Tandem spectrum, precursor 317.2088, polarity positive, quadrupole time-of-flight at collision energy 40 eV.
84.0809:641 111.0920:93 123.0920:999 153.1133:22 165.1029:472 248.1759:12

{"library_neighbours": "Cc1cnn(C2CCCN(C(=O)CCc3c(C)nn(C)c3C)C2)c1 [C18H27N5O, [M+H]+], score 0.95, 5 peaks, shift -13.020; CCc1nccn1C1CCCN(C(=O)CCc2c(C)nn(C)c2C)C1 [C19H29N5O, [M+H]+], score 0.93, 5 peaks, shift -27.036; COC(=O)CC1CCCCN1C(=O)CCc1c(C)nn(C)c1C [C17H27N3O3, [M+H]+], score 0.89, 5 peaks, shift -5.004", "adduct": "[M+H]+", "neutral_mass": "316.2012", "formula": "C16H24N6O", "groups": "amide; piperidine; pyrazole", "smiles": "N1(C(=O)CCc2c(C)nn(C)c2C)CCCC(n2cncn2)C1"}
